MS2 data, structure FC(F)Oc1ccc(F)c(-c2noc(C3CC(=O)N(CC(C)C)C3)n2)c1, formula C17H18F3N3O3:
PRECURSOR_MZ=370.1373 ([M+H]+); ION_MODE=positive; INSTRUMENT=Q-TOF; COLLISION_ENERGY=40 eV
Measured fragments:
peak, MZ, INTENSITY, label
1, 259.076, 4, 
2, 257.053, 4, C11H8F3N2O2+
3, 246.068, 8, 
4, 209.052, 3, C10H7F2N2O+
5, 203.043, 4, C8H6F3N2O+
6, 201.047, 3, 
7, 140.107, 23, C8H14NO+
8, 112.039, 3, 
9, 86.097, 19, C5H12N+
10, 84.045, 100, C4H6NO+
